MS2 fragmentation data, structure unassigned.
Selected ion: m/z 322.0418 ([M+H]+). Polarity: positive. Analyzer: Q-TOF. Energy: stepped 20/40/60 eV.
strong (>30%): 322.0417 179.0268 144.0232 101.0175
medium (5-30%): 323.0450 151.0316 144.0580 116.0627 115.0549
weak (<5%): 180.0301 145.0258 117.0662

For [M+H]+ the neutral molecule weighs 322.0418 - 1.0073 = 321.0345.
Entry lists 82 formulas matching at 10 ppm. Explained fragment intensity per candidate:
C8H7F3N7O2P -1.8 ppm, 97%
C14H12ClN3O2S +2.0 ppm, 97%
C12H11N5O2S2 -2.8 ppm, 97%
Equal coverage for C14H12ClN3O2S and C12H11N5O2S2 in the MS/MS; the formula we report is C14H12ClN3O2S (+2.0 ppm, RDBE 10).
Annotated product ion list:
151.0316 C9H8Cl+, loss of C5H5N3O2S
144.0232 C4H6N3OS+, loss of C10H7ClO
116.0627 C9H8+, loss of C5H5ClN3O2S
115.0549 C9H7+, loss of C5H6ClN3O2S
101.0175 C3H5N2S+, loss of C11H8ClNO2
Output: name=N-[1-(5-chloro-1-benzofuran-2-yl)ethyl]-4-methyl-1,2,3-thiadiazole-5-carboxamide; formula=C14H12ClN3O2S; smiles=Cc1nnsc1C(=O)NC(C)c1cc2cc(Cl)ccc2o1
